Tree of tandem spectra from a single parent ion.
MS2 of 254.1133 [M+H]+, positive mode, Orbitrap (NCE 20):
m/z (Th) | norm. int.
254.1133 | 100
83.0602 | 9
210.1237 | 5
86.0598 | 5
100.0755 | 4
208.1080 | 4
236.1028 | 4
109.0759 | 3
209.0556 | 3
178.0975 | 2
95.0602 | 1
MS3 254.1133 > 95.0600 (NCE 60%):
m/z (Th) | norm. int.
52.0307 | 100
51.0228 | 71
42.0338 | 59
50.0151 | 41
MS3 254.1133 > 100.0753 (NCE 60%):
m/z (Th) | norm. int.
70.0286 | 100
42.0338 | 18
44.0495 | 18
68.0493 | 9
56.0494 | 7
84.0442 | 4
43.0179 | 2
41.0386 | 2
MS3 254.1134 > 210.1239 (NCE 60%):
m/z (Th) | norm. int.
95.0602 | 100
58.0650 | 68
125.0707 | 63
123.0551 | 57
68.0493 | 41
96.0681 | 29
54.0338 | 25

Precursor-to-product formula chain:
C11H16N3O4+ -(C6H9NO4)-> C5H7N2+
C11H16N3O4+ -(C6H6N2O3)-> C5H10NO+
C11H16N3O4+ -(CO2)-> C10H16N3O2+
1. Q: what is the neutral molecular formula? C11H15N3O4
2. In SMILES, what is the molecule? CCN1C(=O)COC(C(=O)O)C1c1ccnn1C
